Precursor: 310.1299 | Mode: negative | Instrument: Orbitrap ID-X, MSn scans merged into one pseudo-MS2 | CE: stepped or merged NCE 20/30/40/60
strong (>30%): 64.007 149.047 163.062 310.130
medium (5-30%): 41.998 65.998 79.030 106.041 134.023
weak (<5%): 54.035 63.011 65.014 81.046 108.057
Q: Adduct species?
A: [M-H]-
Q: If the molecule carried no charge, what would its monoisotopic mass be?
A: 311.1382
Q: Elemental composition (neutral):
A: C16H17N5O2
Q: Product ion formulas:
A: 163.062 C7H7N4O-; 149.047 C6H5N4O-; 134.023 C5H2N4O-; 41.998 CNO-
Q: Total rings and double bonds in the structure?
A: 11
Q: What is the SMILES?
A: Cc1ccc(NC(=O)Cn2cnc3c(cnn3C)c2=O)cc1C
